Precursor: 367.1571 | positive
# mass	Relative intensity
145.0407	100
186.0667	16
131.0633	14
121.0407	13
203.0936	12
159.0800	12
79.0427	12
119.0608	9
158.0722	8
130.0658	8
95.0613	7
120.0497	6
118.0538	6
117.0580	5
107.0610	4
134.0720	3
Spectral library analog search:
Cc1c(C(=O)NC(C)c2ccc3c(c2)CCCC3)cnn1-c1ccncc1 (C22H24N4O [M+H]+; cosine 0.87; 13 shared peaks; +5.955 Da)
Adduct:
[M+H]+
Formula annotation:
C20H19FN4O2
Tentative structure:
c1(C(=O)NC2CCCOc3c(F)cccc32)cnn(-c2ccncc2)c1C
MS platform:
Bruker timsTOF Pro 2
CE:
60 eV
Collision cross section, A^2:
199.3
